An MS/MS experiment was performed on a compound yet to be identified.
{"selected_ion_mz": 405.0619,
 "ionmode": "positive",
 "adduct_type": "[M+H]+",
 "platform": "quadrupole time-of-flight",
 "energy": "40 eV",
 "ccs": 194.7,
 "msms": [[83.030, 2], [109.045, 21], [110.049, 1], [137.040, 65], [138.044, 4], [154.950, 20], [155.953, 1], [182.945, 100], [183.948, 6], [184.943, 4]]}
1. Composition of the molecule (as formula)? C19H18BrFN2O2
2. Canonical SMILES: c1(C(=O)N2CCN(C(=O)c3ccc(Br)cc3)CC2)cc(C)cc(F)c1
